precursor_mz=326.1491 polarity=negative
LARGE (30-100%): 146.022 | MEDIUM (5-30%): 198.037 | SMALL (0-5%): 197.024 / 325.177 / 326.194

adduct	[M-H]-
neutral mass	327.1558
formula	C16H20F3N3O
fragments	146.022 C6H3F3N-
rdbe	7
groups	amide; tertiary amine; pyridine; piperidine; trifluoromethyl
smiles	C1CC1CN1CCC(NC(=O)c2ccc(C(F)(F)F)nc2)CC1
instrument	Bruker timsTOF Pro 2
collision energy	40 eV
ccs	190.5
